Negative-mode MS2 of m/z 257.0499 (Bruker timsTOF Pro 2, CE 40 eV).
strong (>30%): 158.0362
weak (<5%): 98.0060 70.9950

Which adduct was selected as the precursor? [M-H]-. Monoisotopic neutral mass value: 258.0575. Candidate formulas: C12H10N4OS (-1.4 ppm), C12H16ClO2P (-1.8 ppm), C6H13Cl2FN6 (+3.5 ppm), C7H5F3N8 (-6.8 ppm); 31 CHNOPSFCl formulas within 10 ppm. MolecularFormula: C12H10N4OS. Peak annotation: 158.0362 C8H4N3O-. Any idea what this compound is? N-(1H-1,3-benzodiazol-2-yl)-4-methyl-1,3-thiazole-5-carboxamide. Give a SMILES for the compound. Cc1ncsc1C(=O)Nc1nc2ccccc2[nH]1.
